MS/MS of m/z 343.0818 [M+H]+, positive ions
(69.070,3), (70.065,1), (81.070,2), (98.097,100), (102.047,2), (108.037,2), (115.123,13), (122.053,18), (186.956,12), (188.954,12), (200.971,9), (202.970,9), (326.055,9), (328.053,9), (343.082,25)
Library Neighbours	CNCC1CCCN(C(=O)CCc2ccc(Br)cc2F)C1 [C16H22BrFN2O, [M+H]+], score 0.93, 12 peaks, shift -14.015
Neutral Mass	342.0743
Formula	C15H20BrFN2O
Groups	amide; primary amine; benzene ring; piperidine; aryl fluoride; aryl bromide
Smiles	CC1CC(N)CCN1C(=O)CCc1ccc(Br)cc1F
Name	1-(4-amino-2-methylpiperidin-1-yl)-3-(4-bromo-2-fluorophenyl)propan-1-one
Instrument	Bruker timsTOF Pro 2
Collision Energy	20/40/60 eV combined
Ccs	168.4
